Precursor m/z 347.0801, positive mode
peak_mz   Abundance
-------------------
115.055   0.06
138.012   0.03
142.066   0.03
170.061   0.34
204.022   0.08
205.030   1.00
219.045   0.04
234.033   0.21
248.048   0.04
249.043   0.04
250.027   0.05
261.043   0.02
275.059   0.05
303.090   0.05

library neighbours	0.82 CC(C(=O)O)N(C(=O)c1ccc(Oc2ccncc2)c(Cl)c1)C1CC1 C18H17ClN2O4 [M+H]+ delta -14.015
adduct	[M+H]+
candidate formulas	C17H15ClN2O4 (+2.3 ppm), C16H12F2N4OS (+8.2 ppm), C11H20Cl2N2O6 (+8.6 ppm); 111 CHNOPSFCl formulas within 10 ppm
formula	C17H15ClN2O4
smiles	O=C(O)C1CCCN1C(=O)c1ccc(Oc2ccncc2)c(Cl)c1
name	(2R)-1-[3-chloro-4-(pyridin-4-yloxy)benzoyl]pyrrolidine-2-carboxylic acid
instrument	Bruker timsTOF Pro 2
collision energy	60 eV
ccs	185.5
